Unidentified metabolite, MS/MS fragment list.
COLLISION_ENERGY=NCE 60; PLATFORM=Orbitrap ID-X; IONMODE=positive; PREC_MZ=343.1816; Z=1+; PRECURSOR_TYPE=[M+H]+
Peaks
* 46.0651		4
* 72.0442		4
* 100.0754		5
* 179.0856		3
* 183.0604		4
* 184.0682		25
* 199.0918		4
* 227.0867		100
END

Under [M+H]+, neutral M equals 343.1816 - 1.0073 = 342.1743 Da.
Got 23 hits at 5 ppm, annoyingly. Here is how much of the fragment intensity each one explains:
C20H23FN2O2 -0.1 ppm, 100%
C14H31ClN2O3S -0.2 ppm, 98%
C13H31N2O4PS +0.3 ppm, 98%
C13H20F2N8O +4.4 ppm, 97%
We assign C20H23FN2O2, which fits the MS/MS peaks best (-0.1 ppm; RDBE = 10).
Fragment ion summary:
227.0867 C15H12FO+, loss of C5H12N2O
199.0918 C14H12F+, loss of C6H12N2O2
184.0682 C13H9F+, loss of C7H15N2O2
183.0604 C13H8F+, loss of C7H16N2O2
100.0754 C5H10NO+, loss of C15H14FNO
72.0442 C3H6NO+, loss of C17H18FNO
46.0651 C2H8N+, loss of C18H16FNO2
Possible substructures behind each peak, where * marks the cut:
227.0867 *C(=O)c1ccc(-c2ccc(C)c(C)c2)cc1F
199.0918 *c1ccc(-c2ccc(C)c(C)c2)cc1F
100.0754 *CCC(=O)N(C)C
72.0442 *C(=O)N(C)C
In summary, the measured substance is Cc1ccc(-c2ccc(C(=O)NCCC(=O)N(C)C)c(F)c2)cc1C, of composition C20H23FN2O2.
